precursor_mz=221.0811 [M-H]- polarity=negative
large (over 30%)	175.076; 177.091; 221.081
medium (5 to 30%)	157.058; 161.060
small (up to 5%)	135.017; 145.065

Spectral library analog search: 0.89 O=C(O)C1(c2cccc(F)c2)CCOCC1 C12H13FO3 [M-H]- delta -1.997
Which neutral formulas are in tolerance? C13H15FS (+2.4 ppm), C10H16F2OS (-2.8 ppm), C12H14O4 (-3.7 ppm); 5 CHNOPSFCl formulas within 5 ppm
Predicted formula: C12H14O4
Identify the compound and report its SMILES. O=C(O)C1(c2ccc(O)cc2)CCOCC1
MS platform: Orbitrap ID-X
CE: merged NCE 15/20/60
